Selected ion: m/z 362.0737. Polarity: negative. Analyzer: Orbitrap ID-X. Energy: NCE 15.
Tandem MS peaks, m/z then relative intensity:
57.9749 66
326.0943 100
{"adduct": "[M+Cl]-", "formula": "C17H17N3O2S", "smiles": "CC1=C(C(=O)Nc2ccccc2)C(c2ccc(C)o2)NC(=S)N1", "name": "6-methyl-4-(5-methyl-2-furyl)-N-phenyl-2-thioxo-1,2,3,4-tetrahydro-5-pyrimidinecarboxamide"}
